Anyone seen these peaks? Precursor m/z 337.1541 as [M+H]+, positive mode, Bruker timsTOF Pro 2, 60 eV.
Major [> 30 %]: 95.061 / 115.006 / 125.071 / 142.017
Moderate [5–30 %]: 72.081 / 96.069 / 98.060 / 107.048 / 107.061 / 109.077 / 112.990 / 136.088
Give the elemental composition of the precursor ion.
C15H22ClN6O+
Which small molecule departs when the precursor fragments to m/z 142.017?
C10H17N3O
Give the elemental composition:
C15H21ClN6O
rdbe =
8
SMILES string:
C(Nc1ncc(Cl)cn1)C1OCCN(CC)C1c1cnn(C)c1
